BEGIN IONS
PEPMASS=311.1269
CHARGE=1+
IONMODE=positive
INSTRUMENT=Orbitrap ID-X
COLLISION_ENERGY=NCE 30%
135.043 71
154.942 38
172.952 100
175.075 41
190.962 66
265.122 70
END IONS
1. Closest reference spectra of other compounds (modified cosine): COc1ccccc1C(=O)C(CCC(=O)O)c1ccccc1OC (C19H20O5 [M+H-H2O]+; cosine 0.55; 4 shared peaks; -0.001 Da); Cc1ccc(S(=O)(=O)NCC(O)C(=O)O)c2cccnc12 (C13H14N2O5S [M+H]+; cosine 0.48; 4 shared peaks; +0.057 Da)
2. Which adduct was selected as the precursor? [M+H-H2O]+
3. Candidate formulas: C11H24N2O7S (-0.7 ppm), C20H21FOS (+1.4 ppm), C13H29O3PS2 (+1.9 ppm), C19H20O5 (-2.7 ppm), C15H16F4N4 (-2.8 ppm); 26 CHNOPSFCl formulas within 5 ppm
4. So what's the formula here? C19H20O5
5. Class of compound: Stilbenes
6. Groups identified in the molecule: carboxylic acid; ketone; methoxy; benzene ring
7. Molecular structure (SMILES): COc1ccc(C(=O)C(CCC(=O)O)c2ccc(OC)cc2)cc1
8. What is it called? 4,5-bis(4-methoxyphenyl)-5-oxopentanoic acid
